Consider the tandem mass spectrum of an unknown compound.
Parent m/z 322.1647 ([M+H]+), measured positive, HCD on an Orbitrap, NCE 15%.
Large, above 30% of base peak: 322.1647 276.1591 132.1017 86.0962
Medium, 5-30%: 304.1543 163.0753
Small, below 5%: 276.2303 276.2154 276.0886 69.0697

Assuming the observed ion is [M+H]+, M is 322.1647 - 1.0073 = 321.1574 Da.
For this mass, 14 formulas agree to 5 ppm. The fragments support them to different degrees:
C15H25F2NO2S +0.1 ppm, 91%
C17H23NO5 -0.6 ppm, 99%
C10H23N7O3S -2.8 ppm, 60%
Most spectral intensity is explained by C17H23NO5; it sits at -0.6 ppm with RDBE 7.
Assign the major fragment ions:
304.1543 C17H22NO4+, loss of water (H2O)
276.1591 C16H22NO3+, loss of formic acid (or H2O + CO) (CH2O2)
163.0753 C10H11O2+, loss of C7H13NO3
132.1017 C6H14NO2+, loss of C11H10O3
86.0962 C5H12N+, loss of C12H12O5; leucine/isoleucine immonium
Interpreted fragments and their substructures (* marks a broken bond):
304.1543 *C(=O)C(NC(=O)Cc1ccc2c(c1)OCCCO2)C(C)CC
276.1591 *C(NC(=O)Cc1ccc2c(c1)OCCCO2)C(C)CC
163.0753 *Cc1ccc2c(c1)OCCCO2
132.1017 *NC(C(=O)O)C(C)CC
Final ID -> CCC(C)C(NC(=O)Cc1ccc2c(c1)OCCCO2)C(=O)O | C17H23NO5
Chemotaxonomic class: Organic acids and derivatives / Carboxylic acids and derivatives
